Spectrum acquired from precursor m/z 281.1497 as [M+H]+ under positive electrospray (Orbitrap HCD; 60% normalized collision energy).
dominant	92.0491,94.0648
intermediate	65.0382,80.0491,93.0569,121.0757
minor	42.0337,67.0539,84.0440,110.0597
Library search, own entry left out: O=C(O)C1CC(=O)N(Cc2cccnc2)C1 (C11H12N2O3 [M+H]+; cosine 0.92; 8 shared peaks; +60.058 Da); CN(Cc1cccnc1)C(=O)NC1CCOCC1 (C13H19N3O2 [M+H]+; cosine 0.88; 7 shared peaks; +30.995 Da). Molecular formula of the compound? C14H20N2O4. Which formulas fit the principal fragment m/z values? 121.0757 C7H9N2+, 94.0648 C6H8N+, 93.0569 C6H7N+, 92.0491 C6H6N+, 80.0491 C5H6N+. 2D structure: CC(C)(C)OC(=O)N(CCC(=O)O)Cc1cccnc1. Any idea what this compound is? 3-{[(tert-butoxy)carbonyl][(pyridin-3-yl)methyl]amino}propanoic acid.
